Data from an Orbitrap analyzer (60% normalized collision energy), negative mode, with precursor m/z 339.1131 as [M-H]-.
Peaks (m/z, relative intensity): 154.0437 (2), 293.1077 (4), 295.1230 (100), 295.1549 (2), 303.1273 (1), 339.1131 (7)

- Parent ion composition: C22H15N2O2-
- Major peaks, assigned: 295.1230 C21H15N2-, 293.1077 C21H13N2-
- What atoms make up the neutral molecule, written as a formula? C22H16N2O2
- What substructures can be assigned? carboxylic acid, benzene ring, imidazole
- Name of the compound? 4-(4,5-Diphenyl-1H-imidazol-2-yl)benzoic Acid
- What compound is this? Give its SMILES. O=C(O)c1ccc(-c2nc(-c3ccccc3)c(-c3ccccc3)[nH]2)cc1
